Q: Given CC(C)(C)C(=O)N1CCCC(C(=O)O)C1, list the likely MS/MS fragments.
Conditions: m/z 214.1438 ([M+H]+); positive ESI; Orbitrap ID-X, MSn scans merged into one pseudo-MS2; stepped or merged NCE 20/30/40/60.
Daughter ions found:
peak_mz: 214.1438; 196.1332; 130.0861; 112.0756; 84.0806; 57.0697; 56.0493; 55.0541; 41.0384
Rel. Int.: 21; 6; 7; 32; 19; 100; 6; 2; 5
label: C11H20NO3+; C11H18NO2+; C6H12NO2+; C6H10NO+; C5H10N+; C4H9+; C3H6N+; C4H7+; C3H5+
